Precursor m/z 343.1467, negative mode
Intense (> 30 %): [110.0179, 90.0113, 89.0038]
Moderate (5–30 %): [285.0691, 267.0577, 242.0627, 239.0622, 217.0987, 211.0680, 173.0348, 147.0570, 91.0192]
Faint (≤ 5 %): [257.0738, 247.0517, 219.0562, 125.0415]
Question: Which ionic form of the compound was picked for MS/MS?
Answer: [M-H]-
Question: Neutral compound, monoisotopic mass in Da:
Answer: 344.1536
Question: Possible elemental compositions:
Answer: C19H21FN2O3 (+1.0 ppm), C12H27ClFN4O2P (-1.3 ppm), C16H25ClF4O (+2.8 ppm); 60 CHNOPSFCl formulas within 10 ppm
Question: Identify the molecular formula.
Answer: C19H21FN2O3
Question: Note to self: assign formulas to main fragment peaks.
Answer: 285.0691 C15H10FN2O3-; 267.0577 C15H8FN2O2-; 242.0627 C14H9FNO2-; 211.0680 C13H8FN2-; 110.0179 C6H3FO-; 91.0192 C6H3O-; 90.0113 C6H2O-; 89.0038 C6HO-
Question: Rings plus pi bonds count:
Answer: 10
Question: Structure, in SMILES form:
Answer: COc1cc(C(=O)Nc2cc(NC(=O)C(C)C)ccc2C)ccc1F
Question: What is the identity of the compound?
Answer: 4-fluoro-3-methoxy-N-[2-methyl-5-(2-methylpropanamido)phenyl]benzamide
Question: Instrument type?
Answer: Bruker timsTOF Pro 2
Question: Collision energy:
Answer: 60 eV
Question: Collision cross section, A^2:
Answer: 189.7
